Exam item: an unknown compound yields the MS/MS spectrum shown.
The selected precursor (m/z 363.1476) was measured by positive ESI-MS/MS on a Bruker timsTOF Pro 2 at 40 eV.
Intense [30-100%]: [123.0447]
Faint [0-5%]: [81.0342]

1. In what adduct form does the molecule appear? [M+H]+
2. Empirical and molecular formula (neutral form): C19H23ClN2O3
3. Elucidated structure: Cc1cc(C(=O)NCC(c2ccc(Cl)cc2)N2CCOCC2)c(C)o1
4. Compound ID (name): N-[2-(4-chlorophenyl)-2-(morpholin-4-yl)ethyl]-2,5-dimethylfuran-3-carboxamide
